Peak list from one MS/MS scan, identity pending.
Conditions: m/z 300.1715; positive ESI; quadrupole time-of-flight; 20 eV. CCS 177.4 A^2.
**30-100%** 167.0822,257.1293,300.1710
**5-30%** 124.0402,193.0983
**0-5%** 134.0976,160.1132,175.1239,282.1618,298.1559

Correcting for [M+H]+, the parent compound comes out at 300.1715 - 1.0073 = 299.1642 Da.
Accurate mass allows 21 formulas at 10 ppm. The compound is C17H21N3O2 (+2.8 ppm, 9 rings plus double bonds).
Peak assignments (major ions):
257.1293 C15H17N2O2+, loss of C2H5N
193.0983 C10H13N2O2+, loss of C7H9N
175.1239 C11H15N2+, loss of C6H7NO2
167.0822 C8H11N2O2+, loss of C9H11N
124.0402 C6H6NO2+, loss of C11H16N2
Formula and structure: C17H21N3O2; Cc1cccc(N2CCN(C(=O)c3nc(C)oc3C)CC2)c1
